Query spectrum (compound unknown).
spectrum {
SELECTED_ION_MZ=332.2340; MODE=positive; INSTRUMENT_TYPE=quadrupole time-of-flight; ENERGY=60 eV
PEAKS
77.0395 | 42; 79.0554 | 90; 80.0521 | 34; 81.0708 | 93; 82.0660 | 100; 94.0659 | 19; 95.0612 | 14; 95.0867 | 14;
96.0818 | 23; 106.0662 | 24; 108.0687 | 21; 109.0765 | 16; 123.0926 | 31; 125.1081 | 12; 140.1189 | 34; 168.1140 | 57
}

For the [M+H]+ case the neutral comes to 332.2340 - 1.0073 = 331.2267 Da.
Of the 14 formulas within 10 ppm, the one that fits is C19H29N3O2 (+2.3 ppm, RDBE 7).
Explaining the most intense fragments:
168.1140 C8H14N3O+, loss of C11H16O
82.0660 C5H8N+, loss of C14H22N2O2
81.0708 C6H9+, loss of C13H21N3O2
79.0554 C6H7+, loss of C13H23N3O2
77.0395 C6H5+, loss of C13H25N3O2
Fragment-to-structure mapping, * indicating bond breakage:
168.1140 *N1CCC(Cc2ncon2)CC1
82.0660 *C1CCN(*)CC1
The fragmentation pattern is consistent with O=C(CC(C1CCC1)C1CCC1)N1CCC(Cc2ncon2)CC1, formula C19H29N3O2.
